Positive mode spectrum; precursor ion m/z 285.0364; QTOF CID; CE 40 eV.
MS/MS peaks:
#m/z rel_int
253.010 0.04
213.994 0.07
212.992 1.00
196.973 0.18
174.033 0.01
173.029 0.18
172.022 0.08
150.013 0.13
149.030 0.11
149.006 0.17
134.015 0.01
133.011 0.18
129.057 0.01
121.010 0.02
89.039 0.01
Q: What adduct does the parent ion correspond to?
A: [M+H]+
Q: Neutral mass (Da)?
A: 284.0289
Q: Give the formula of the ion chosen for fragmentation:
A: C11H13N2O3S2+
Q: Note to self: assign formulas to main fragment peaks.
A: 253.010 C10H9N2O2S2+; 172.022 C10H6NS+
Q: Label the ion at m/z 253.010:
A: C10H9N2O2S2+
Q: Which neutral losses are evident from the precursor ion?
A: CH4O (methanol) to 253.010
Q: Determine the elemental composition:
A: C11H12N2O3S2
Q: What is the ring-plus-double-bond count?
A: 7
Q: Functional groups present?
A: methoxy, sulfonamide, benzene ring, thiazole
Q: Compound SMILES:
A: COCc1nc(-c2ccc(S(N)(=O)=O)cc2)cs1
